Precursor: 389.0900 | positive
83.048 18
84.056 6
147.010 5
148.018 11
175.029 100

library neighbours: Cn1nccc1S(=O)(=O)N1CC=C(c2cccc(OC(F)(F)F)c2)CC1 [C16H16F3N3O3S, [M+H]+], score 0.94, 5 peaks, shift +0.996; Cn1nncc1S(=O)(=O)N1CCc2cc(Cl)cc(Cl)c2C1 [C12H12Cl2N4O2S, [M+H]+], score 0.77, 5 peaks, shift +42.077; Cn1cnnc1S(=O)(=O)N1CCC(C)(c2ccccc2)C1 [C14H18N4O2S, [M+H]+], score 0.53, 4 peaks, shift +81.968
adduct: [M+H]+
neutral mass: 388.0817
formula: C15H15F3N4O3S
fragments: 148.018 C3H6N3O2S+, 84.056 C3H6N3+
smiles: Cn1nncc1S(=O)(=O)N1CC=C(c2cccc(OC(F)(F)F)c2)CC1
instrument: Bruker timsTOF Pro 2
collision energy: 40 eV
ccs: 182.5
